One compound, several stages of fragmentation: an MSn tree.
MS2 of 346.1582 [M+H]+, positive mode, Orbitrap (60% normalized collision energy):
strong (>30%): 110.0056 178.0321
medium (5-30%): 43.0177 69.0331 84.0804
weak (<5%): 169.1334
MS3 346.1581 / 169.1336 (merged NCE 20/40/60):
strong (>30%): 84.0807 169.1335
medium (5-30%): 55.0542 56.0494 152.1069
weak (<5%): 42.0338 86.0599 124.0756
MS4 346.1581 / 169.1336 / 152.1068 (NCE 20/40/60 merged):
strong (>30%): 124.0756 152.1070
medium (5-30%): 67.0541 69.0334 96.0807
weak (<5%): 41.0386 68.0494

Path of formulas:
C18H24N3O2S+, minus C9H7NOS gives C9H17N2O+, minus H3N gives C9H14NO+
Q: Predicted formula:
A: C18H23N3O2S
Q: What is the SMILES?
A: Cc1oc(-c2ccsc2)nc1CN1CCC(N2CCCC2=O)CC1
